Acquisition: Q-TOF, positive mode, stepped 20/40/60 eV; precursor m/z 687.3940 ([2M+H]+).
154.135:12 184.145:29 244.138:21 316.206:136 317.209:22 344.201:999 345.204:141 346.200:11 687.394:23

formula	C16H29N3O3S
smiles	O=C1CNCCN1C1CCCN(S(=O)(=O)CC2CCCCC2)C1
